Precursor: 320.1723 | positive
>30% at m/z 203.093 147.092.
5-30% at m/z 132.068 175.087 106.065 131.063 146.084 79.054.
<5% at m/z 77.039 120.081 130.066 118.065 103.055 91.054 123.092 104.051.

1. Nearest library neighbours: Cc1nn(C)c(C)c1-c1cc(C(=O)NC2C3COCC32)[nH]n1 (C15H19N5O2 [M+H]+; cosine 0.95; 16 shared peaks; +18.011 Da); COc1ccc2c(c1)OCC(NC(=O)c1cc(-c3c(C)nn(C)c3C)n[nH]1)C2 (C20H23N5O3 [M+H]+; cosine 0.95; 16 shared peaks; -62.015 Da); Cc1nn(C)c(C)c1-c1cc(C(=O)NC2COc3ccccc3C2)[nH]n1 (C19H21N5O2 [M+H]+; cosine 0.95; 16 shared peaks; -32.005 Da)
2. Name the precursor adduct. [M+H]+
3. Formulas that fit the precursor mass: C15H21N5O3 (+1.8 ppm), C9H22N9O2P (+5.1 ppm), C15H24ClF2N3 (+7.3 ppm); 20 CHNOPSFCl formulas within 10 ppm
4. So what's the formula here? C15H21N5O3
5. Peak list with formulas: 203.093 C10H11N4O+
6. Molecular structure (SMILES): COC(=O)C(C)(C)NC(=O)c1cc(-c2c(C)nn(C)c2C)n[nH]1
7. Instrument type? Bruker timsTOF Pro 2
8. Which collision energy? 40 eV
9. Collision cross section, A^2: 187.5
